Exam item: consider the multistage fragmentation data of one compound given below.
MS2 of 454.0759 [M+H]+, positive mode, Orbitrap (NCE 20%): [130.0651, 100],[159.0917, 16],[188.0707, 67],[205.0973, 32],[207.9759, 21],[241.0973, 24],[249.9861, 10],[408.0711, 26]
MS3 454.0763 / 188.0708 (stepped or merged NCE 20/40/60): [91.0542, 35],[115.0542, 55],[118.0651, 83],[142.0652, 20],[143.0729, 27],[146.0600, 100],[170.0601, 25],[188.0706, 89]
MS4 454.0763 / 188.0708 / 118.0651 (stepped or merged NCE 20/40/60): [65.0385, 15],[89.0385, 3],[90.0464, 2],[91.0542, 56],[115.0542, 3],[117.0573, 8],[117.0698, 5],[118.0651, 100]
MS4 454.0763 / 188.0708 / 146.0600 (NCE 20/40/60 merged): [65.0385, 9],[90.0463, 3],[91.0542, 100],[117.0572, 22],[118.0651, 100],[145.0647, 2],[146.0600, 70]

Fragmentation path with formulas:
C22H21BrN3O3+, minus C11H11BrN2O gives C11H10NO2+, minus C3H2O2 gives C8H8N+
C22H21BrN3O3+, minus C11H11BrN2O gives C11H10NO2+, minus C2H2O gives C9H8NO+
Q: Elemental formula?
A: C22H20BrN3O3
Q: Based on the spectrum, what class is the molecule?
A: Carboxylic acids and derivatives
Q: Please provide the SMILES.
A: O=C(CCn1ccc2ccc(Br)cc21)NC(Cc1c[nH]c2ccccc12)C(=O)O
